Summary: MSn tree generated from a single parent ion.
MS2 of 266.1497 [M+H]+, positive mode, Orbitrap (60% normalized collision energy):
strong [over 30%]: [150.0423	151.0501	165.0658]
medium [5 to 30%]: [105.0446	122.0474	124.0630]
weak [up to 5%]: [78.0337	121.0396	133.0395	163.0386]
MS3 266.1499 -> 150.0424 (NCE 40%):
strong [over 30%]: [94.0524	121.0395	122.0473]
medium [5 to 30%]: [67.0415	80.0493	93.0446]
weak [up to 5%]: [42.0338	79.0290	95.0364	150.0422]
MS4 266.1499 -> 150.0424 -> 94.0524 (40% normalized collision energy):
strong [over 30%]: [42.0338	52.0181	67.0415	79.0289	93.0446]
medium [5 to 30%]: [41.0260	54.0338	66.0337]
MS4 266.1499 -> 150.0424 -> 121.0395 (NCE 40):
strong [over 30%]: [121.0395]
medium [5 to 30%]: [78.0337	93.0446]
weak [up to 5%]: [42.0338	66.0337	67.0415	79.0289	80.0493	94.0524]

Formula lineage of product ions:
C13H20N3O3+ -(C6H14NO)-> C7H6N2O2+ -(C2O2)-> C5H6N2+
C13H20N3O3+ -(C6H14NO)-> C7H6N2O2+ -(CHO)-> C6H5N2O+
formula: C13H19N3O3
name: 1-(6-methoxy-2-methylpyridin-3-yl)-3-[(oxolan-2-yl)methyl]urea
smiles: C(NC(=O)Nc1ccc(OC)nc1C)C1CCCO1
